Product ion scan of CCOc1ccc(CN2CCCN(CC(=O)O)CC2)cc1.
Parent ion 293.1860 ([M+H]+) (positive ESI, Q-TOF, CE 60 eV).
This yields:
#1 77.040 / 26 [C6H5+]
#2 79.055 / 5 [C6H7+]
#3 107.050 / 100 [C7H7O+]
Collision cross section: 170.4
